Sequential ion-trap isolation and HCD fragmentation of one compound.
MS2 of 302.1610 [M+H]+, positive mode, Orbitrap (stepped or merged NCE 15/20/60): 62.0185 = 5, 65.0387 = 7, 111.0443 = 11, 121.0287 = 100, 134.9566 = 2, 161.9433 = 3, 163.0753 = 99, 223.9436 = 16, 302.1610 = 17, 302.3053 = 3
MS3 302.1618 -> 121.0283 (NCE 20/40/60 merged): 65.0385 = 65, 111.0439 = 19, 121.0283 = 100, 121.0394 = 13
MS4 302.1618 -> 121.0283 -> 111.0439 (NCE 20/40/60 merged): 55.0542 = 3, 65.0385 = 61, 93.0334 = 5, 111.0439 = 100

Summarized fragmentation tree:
C15H20N5O2+ -(C8H15N5)-> C7H5O2+
{"formula": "C15H19N5O2", "smiles": "CC(C)Oc1ccc(C(=O)N2CCC(c3nn[nH]n3)C2)cc1"}
